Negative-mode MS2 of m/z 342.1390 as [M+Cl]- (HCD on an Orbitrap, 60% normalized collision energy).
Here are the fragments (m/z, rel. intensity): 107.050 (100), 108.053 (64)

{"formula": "C16H22FN3O2", "precursor_ion": "C16H22ClFN3O2-", "rdbe": "7", "groups": "tertiary amine; urea; benzene ring; pyrrolidine; aryl fluoride", "smiles": "O=C(Nc1ccccc1F)NC1CCN(C2CCOCC2)C1"}
